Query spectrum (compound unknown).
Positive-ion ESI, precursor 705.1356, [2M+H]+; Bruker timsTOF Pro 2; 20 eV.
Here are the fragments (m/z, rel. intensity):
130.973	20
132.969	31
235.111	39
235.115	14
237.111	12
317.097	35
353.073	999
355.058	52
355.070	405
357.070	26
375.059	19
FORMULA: C16H17ClN2O3S
GROUPS: amide, benzene ring, thiophene, aryl chloride
SMILES: CC(=O)Nc1ccc(OCC(=O)N(C)Cc2ccc(Cl)s2)cc1
NAME: N-[(5-chlorothiophen-2-yl)methyl]-2-(4-acetamidophenoxy)-N-methylacetamide
